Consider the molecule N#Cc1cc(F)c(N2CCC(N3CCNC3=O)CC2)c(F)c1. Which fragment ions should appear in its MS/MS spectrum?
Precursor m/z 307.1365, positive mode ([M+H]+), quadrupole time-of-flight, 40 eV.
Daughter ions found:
BEGIN PEAKS
67.054;4 C5H7+
87.055;21 C3H7N2O+
113.071;7 C5H9N2O+
125.072;23 C6H9N2O+
153.103;5 C8H13N2O+
155.042;4 C7H5F2N2+
161.051;2 C9H6FN2+
165.027;98 C8H3F2N2+
167.042;76 C8H5F2N2+
173.026;3
173.051;4 C10H6FN2+
179.042;20 C9H5F2N2+
193.058;30 C10H7F2N2+
206.065;4 C11H8F2N2+
219.073;5 C12H9F2N2+
221.090;100 C12H11F2N2+
END PEAKS
